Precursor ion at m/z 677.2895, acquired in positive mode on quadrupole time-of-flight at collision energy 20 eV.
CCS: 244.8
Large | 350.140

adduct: [2M+Na]+
neutral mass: 327.1495
formula: C17H18FN5O
precursor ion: C34H36F2N10NaO2+
